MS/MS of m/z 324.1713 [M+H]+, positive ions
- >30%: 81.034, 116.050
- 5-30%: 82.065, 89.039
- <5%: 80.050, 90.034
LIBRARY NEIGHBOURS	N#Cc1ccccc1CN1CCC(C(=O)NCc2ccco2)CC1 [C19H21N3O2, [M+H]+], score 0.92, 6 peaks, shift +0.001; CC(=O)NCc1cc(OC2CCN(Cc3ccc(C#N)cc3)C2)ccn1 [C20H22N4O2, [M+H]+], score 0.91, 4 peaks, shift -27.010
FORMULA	C19H21N3O2
PRECURSOR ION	C19H22N3O2+
FRAGMENTS	116.050 C8H6N+; 89.039 C7H5+; 81.034 C5H5O+
GROUPS	amide, tertiary amine, nitrile, benzene ring, piperidine, furan
SMILES	N#Cc1ccc(CN2CCC(C(=O)NCc3ccco3)CC2)cc1
NAME	1-[(4-cyanophenyl)methyl]-N-[(furan-2-yl)methyl]piperidine-4-carboxamide
INSTRUMENT	Bruker timsTOF Pro 2
COLLISION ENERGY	60 eV
CCS	183.0
